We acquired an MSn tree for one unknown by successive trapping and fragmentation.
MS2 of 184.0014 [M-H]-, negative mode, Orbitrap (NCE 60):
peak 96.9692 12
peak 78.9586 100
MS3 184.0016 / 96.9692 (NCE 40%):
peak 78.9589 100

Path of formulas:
C3H7NO6P-, minus C3H5NO2 gives H2O4P-
FORMULA	C3H8NO6P
CLASS	Carboxylic acids and derivatives / Amino acids, peptides, and analogues
NP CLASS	Amino acids and Peptides; Small peptides; Aminoacids
SMILES	NC(COP(=O)(O)O)C(=O)O
NAME	dl-O-Phosphoserine
